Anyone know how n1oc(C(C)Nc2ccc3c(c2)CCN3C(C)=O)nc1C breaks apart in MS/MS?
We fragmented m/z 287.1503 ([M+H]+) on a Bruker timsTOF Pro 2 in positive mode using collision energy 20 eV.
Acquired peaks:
strong (>30%): 203.119 176.095
medium (5-30%): 287.151 201.103
weak (<5%): 134.085
CCS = 174.3
